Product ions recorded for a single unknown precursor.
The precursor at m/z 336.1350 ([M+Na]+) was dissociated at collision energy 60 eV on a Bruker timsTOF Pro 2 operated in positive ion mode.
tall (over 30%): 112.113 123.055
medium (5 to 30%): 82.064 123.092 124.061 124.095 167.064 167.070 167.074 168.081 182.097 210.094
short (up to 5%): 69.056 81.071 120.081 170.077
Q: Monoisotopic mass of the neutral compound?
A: 313.1460
Q: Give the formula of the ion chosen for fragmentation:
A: C14H23N3NaO3S+
Q: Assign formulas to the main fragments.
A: 123.055 C6H7N2O+, 120.081 C8H10N+, 112.113 C7H14N+, 82.064 C5H8N+, 81.071 C6H9+
Q: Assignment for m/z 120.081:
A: C8H10N+
Q: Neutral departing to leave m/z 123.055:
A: C8H16NNaO2S
Q: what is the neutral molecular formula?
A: C14H23N3O3S
Q: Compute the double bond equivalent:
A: 5
Q: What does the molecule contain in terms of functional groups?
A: amide; sulfone; pyrazole
Q: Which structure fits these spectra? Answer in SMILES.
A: n1[nH]c(C(=O)N(C)C2CCCCC2S(C)(=O)=O)cc1CC
